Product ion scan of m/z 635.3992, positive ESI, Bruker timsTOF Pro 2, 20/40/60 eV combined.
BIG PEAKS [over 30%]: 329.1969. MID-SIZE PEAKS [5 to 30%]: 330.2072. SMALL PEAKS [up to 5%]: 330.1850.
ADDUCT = [2M+Na]+
NEUTRAL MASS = 306.2056
FORMULA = C16H26N4O2
